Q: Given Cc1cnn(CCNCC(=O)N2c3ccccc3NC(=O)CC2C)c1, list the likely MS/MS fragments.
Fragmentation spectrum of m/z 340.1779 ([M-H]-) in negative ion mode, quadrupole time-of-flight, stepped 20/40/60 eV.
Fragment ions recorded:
117.0459  25 (C7H5N2-) | 131.0617  27 (C8H7N2-) | 133.0414  15 (C7H5N2O-) | 133.0775  19 (C8H9N2-) | 175.0880  27 (C10H11N2O-) | 272.1520  5 (C14H18N5O-) | 298.1677  10 (C16H20N5O-) | 340.1782  100 (C18H22N5O2-)
